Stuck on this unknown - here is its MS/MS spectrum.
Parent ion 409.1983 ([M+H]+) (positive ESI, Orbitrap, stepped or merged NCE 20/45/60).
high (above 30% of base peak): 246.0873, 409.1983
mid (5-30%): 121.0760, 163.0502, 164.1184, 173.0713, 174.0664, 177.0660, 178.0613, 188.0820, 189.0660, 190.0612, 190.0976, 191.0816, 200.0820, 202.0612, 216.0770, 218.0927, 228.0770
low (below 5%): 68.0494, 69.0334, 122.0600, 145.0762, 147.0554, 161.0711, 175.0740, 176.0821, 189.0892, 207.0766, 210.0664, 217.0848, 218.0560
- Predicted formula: C21H24N6O3
- Give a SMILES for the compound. O=C(c1c(C)oc2ncnc(N3CCOCC3)c12)N1CCN(c2ccccn2)CC1
- What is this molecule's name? 4-{6-METHYL-5-[4-(PYRIDIN-2-YL)PIPERAZINE-1-CARBONYL]FURO[2,3-D]PYRIMIDIN-4-YL}MORPHOLINE
